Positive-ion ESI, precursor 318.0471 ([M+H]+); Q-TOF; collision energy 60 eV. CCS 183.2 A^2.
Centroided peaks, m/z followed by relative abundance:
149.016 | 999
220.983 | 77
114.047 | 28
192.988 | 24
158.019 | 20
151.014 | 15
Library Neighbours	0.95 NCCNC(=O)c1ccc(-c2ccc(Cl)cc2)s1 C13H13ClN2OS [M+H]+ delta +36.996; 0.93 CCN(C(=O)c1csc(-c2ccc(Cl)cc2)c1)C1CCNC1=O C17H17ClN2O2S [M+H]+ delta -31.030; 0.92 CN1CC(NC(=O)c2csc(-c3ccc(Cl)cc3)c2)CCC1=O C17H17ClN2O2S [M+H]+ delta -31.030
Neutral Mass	317.0390
Candidate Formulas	C15H12ClN3OS (+2.7 ppm), C13H8FN5O2S (+4.9 ppm), C11H18Cl2FNO2S (-6.7 ppm); 71 CHNOPSFCl formulas within 10 ppm
Formula	C15H12ClN3OS
Precursor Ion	C15H13ClN3OS+
Fragments	220.983 C11H6ClOS+
Rdbe	11
Smiles	Cn1cc(NC(=O)c2ccc(-c3ccc(Cl)cc3)s2)cn1
